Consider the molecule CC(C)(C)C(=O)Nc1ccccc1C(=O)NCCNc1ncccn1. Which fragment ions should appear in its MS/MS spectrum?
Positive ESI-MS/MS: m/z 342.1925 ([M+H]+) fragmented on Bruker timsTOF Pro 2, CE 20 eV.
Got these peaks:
	122.0721:18 C6H8N3+
	139.0987:46 C6H11N4+
	204.1027:100 C12H14NO2+
	342.1932:9 C18H24N5O2+
